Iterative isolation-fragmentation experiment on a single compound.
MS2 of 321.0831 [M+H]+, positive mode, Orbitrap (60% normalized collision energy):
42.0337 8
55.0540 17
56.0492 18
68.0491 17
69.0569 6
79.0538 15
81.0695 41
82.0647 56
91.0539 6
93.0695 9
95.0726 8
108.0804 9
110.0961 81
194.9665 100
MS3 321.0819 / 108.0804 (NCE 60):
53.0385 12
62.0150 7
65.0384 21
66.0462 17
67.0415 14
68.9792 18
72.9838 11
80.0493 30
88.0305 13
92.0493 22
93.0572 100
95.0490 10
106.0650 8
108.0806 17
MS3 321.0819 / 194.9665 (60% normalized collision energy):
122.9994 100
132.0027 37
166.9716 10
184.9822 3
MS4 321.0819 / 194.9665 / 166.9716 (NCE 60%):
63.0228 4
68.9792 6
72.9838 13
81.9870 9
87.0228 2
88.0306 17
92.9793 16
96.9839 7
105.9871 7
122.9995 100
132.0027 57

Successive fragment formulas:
C16H18ClN2OS+, minus C9H8ClNOS gives C7H10N+
C16H18ClN2OS+, minus C7H14N2 gives C9H4ClOS+, minus CO gives C8H4ClS+
formula	C16H17ClN2OS
smiles	O=C(NC1CN2CCC1CC2)c1cc2cccc(Cl)c2s1
name	Encenicline
